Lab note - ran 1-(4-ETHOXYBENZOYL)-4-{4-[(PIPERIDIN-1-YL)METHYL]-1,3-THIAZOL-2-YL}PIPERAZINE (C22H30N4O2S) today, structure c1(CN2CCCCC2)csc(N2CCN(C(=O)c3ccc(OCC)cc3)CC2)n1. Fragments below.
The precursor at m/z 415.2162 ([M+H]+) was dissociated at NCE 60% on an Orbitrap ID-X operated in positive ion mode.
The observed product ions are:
HIGH: 149.0592 [C9H9O2+] / 121.0280 [C7H5O2+] / 330.1265 [C17H20N3O2S+]
MID: 147.0437 [C9H7O2+] / 135.0799 / 208.0541 [C9H10N3OS+] / 139.0319 [C6H7N2S+]
